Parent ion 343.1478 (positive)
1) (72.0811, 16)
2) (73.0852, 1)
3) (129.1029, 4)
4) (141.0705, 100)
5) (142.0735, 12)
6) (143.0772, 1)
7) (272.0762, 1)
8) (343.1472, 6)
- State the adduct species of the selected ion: [M+H]+
- Which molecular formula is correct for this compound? C19H22N2O2S
- Structure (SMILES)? O=C(CSCc1cccc2ccccc12)NCC(=O)N1CCCC1
- MS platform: Bruker timsTOF Pro 2
- Which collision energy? 20 eV
- CCS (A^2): 173.0
